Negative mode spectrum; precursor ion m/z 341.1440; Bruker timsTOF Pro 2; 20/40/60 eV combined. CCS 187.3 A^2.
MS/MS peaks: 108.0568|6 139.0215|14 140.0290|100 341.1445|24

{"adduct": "[M-H]-", "formula": "C18H22N4OS", "fragments": "140.0290 C5H6N3S-; 108.0568 C5H6N3-", "smiles": "Cc1cc(C)c(N2CCC(Sc3nnc(C4CC4)[nH]3)C2=O)c(C)c1"}
